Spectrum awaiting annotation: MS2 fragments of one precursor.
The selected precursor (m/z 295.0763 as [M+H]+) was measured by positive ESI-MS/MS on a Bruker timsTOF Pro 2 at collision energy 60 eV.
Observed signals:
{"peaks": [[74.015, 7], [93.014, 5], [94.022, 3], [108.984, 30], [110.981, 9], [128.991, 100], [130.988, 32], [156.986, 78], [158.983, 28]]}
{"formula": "C13H12ClFN4O", "smiles": "O=C(Nc1nnc2n1CCCC2)c1c(F)cccc1Cl"}
